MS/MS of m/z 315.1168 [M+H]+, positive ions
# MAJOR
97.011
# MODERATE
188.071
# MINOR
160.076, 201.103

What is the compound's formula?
C17H18N2O2S
Best-matching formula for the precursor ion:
C17H19N2O2S+
Enter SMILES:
CN(Cc1ccsc1)C(=O)c1cccc(NC(=O)C2CC2)c1
Instrument:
Bruker timsTOF Pro 2
Collision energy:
40 eV
CCS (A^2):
178.2
